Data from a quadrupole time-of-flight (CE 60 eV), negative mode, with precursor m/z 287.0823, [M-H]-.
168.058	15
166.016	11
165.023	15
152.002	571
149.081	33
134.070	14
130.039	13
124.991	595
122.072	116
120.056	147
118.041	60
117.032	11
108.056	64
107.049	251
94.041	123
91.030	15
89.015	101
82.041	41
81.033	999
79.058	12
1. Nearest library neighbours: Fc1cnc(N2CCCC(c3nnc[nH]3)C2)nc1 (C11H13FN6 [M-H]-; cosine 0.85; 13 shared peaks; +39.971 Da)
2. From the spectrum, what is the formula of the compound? C13H13ClN6
3. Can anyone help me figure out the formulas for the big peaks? 152.002 C6H3ClN3-, 124.991 C5H2ClN2-, 120.056 C6H6N3-, 107.049 C5H5N3-, 81.033 C3H3N3-
4. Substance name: 3-chloro-6-[3-(4H-1,2,4-triazol-3-yl)piperidin-1-yl]pyridine-2-carbonitrile
5. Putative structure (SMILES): N#Cc1nc(N2CCCC(c3nnc[nH]3)C2)ccc1Cl
